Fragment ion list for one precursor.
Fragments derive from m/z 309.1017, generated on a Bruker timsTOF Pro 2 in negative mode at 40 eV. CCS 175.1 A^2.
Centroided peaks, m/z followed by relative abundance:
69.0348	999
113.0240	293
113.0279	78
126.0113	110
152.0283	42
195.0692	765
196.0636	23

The [M-H]- assignment implies a neutral mass of 309.1017 + 1.0073 = 310.1090 Da.
Accurate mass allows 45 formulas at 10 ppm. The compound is C15H19ClN2O3 (+1.8 ppm, 7 rings plus double bonds).
Fragment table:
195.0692 C10H12ClN2-, loss of C5H6O3
152.0283 C8H7ClN-, loss of C7H11NO3
126.0113 C6H5ClN-, loss of C9H13NO3
113.0240 C5H5O3-, loss of C10H13ClN2
69.0348 C4H5O-, loss of C11H13ClN2O2
Fragment-to-structure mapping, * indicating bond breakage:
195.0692 *N1CCN(c2ccccc2Cl)CC1
126.0113 *N(*)c1ccccc1Cl
113.0240 *C(=O)CCCC(=O)O
Pretty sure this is 5-[4-(2-chlorophenyl)piperazin-1-yl]-5-oxopentanoic acid, C15H19ClN2O3, SMILES O=C(O)CCCC(=O)N1CCN(c2ccccc2Cl)CC1.
